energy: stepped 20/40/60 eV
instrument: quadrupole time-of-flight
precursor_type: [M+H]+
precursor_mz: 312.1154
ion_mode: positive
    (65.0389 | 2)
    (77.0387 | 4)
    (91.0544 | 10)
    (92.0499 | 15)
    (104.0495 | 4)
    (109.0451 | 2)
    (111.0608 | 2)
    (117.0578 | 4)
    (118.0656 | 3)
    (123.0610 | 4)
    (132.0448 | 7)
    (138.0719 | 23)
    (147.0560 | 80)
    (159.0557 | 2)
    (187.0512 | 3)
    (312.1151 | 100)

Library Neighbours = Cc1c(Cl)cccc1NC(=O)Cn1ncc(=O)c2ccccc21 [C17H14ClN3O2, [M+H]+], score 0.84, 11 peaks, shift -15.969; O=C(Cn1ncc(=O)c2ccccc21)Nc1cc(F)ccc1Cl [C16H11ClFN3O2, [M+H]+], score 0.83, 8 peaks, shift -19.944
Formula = C17H14FN3O2
Smiles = Cc1cccc(NC(=O)Cn2ncc(=O)c3ccccc32)c1F
Name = N-(2-fluoro-3-methylphenyl)-2-(4-oxo-1,4-dihydrocinnolin-1-yl)acetamide
